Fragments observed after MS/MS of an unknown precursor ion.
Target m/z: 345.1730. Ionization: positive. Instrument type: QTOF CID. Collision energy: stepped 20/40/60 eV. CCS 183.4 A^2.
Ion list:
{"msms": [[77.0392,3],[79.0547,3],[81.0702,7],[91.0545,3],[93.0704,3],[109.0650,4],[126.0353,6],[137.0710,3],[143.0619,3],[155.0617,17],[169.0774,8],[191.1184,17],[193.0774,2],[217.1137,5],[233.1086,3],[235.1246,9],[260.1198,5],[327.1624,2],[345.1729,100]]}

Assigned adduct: [M+H]+. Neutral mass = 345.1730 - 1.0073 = 344.1657 Da.
Mass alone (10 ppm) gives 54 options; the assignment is C18H21FN4O2, error +2.5 ppm, RDBE 10.
Fragments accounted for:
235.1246 C13H16FN2O+, loss of C5H6N2O
217.1137 C13H14FN2+, loss of C5H8N2O2
191.1184 C11H15N2O+, loss of C7H7FN2O
169.0774 C8H10FN2O+, loss of C10H12N2O
155.0617 C7H8FN2O+, loss of C11H14N2O
126.0353 C6H5FNO+, loss of C12H17N3O
81.0702 C6H9+, loss of C12H13FN4O2
Fragment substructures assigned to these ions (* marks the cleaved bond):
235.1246 *C12CCCC1CN(c1cc(CO)c(F)cn1)C2
217.1137 *Cc1cc(N2CC3CCCC3(*)C2)ncc1F
169.0774 *CN(C*)c1cc(CO)c(F)cn1
126.0353 *c1cc(CO)c(F)cn1
Verdict: OCc1cc(N2CC3CCCC3(c3nnc(C4CC4)o3)C2)ncc1F (formula C18H21FN4O2).
